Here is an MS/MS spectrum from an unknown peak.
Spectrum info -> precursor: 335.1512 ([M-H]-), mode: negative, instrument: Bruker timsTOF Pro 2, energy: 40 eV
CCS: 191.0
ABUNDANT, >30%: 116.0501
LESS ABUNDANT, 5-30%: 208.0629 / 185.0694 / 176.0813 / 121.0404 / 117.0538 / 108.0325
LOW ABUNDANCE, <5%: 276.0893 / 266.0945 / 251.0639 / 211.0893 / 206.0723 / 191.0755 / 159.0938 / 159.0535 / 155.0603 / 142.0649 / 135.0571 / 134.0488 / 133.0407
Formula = C19H20N4O2
Smiles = O=C(c1cc2ccccc2[nH]1)N1CCN(c2ccc(OC)cn2)CC1
